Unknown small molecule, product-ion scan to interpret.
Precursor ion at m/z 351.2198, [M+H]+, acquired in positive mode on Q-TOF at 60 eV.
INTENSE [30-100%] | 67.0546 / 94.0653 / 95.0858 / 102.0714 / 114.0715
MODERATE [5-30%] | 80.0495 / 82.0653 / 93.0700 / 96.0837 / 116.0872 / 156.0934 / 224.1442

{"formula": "C18H27FN4O2", "smiles": "c1(CN2CC(F)CC2CN(C)C(=O)CC2=CCCCC2)noc(C)n1"}
